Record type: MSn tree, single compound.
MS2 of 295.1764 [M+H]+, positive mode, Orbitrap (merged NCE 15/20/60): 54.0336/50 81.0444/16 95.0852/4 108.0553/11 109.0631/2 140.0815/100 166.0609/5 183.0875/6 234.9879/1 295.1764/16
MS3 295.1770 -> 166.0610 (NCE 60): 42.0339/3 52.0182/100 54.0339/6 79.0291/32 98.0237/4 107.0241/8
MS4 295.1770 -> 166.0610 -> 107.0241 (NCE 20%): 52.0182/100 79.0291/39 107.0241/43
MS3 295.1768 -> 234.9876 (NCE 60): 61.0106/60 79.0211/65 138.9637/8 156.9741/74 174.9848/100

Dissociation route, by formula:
C14H23N4O3+ -(C7H15NO)-> C7H8N3O2+ -(C2H5NO)-> C5H3N2O+
FORMULA: C14H22N4O3
SMILES: COCc1cc(NC(=O)NC2CCOC(C)(C)C2)ncn1
